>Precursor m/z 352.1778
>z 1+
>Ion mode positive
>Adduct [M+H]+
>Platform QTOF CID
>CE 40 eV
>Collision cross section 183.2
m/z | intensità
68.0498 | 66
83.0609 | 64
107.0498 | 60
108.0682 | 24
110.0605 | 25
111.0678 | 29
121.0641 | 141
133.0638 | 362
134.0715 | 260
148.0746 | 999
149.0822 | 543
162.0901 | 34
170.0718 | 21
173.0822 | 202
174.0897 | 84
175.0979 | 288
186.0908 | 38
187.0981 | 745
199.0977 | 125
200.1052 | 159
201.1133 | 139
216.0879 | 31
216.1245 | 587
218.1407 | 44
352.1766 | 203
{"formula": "C19H21N5O2", "smiles": "Cc1cn2nc(NC3CCN(C(=O)COc4ccccc4)C3)ccc2n1", "name": "1-[3-({2-methylimidazo[1,2-b]pyridazin-6-yl}amino)pyrrolidin-1-yl]-2-phenoxyethan-1-one"}
